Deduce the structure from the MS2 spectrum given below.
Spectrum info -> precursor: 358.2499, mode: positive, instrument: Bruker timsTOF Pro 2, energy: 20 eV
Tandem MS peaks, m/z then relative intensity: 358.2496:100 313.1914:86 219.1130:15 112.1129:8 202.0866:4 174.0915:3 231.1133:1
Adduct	[M+H]+
Precursor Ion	C21H32N3O2+
Neutral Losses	C2H7N (dimethylamine or ethylamine) to 313.1914
Formula	C21H31N3O2
Smiles	CN(C)C1(CNC(=O)Cc2ccc(N3CCCC3=O)cc2)CCCCC1
Name	N-{[1-(dimethylamino)cyclohexyl]methyl}-2-[4-(2-oxopyrrolidin-1-yl)phenyl]acetamide
